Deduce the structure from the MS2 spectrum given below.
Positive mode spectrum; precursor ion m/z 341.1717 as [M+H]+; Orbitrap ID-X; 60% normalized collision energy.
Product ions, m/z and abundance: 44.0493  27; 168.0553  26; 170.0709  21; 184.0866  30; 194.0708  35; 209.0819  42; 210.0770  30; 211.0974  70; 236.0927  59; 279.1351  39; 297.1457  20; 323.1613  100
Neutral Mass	340.1648
Precursor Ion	C17H21N6O2+
Fragments	323.1613 C17H19N6O+, 236.0927 C13H10N5+, 209.0819 C12H9N4+
Neutral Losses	H2O (water) to 323.1613
Formula	C17H20N6O2
Rdbe	11
Groups	alcohol; aniline nitrogen; benzene ring; morpholine; pyrazole; pyrimidine
Smiles	OCCNc1nc(N2CCOCC2)c2cnn(-c3ccccc3)c2n1
